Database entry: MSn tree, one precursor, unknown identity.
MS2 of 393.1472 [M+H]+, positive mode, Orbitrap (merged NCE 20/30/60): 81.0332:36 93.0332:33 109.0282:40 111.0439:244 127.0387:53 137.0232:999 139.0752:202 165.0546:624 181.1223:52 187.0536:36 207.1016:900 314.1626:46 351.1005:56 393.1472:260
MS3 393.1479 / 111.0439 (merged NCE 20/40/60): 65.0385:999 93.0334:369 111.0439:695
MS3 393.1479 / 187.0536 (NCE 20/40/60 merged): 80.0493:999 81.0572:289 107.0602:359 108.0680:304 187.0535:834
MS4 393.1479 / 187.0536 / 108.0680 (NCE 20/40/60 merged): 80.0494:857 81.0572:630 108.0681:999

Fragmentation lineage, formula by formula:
C19H25N2O5S+, minus C12H14O3 gives C7H11N2O2S+, minus CH3O2S gives C6H8N2+
Formula: C19H24N2O5S
Smiles: S(C)(=O)(=O)Nc1cccc(NC(=O)c2ccc(OCCC)c(OCC)c2)c1
